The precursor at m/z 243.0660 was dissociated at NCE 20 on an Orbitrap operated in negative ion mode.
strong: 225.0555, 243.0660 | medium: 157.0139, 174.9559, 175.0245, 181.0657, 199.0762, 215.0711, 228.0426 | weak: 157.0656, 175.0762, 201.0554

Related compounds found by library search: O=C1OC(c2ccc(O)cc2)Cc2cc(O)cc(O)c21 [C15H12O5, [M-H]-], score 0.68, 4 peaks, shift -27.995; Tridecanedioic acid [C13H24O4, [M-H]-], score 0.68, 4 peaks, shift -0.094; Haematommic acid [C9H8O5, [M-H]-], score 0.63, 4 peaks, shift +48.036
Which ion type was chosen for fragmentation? [M-H]-
Exact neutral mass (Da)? 244.0736
Neutral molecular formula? C14H12O4
Q: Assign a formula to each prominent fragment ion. 225.0555 C14H9O3-, 215.0711 C13H11O3-, 199.0762 C13H11O2-, 181.0657 C13H9O-
Rings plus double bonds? 9
What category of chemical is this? Phenylpropanoids and polyketides / Stilbenes
Which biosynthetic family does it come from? Shikimates and Phenylpropanoids / Stilbenoids
Structure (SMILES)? Oc1cc(O)cc(C=Cc2c(O)cccc2O)c1
Identify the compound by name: Gnetol
